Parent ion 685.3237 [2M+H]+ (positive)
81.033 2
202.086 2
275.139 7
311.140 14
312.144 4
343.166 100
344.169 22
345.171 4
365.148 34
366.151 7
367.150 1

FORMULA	C19H22N2O4
FRAGMENTS	343.166 C19H23N2O4+, 311.140 C18H19N2O3+, 275.139 C15H19N2O3+
GROUPS	amide, lactam, methoxy, benzene ring, furan
SMILES	c1(CNC(=O)C2CC(=O)N(Cc3ccco3)C2)ccccc1COC
INSTRUMENT	Bruker timsTOF Pro 2
COLLISION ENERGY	20 eV
CCS	258.2
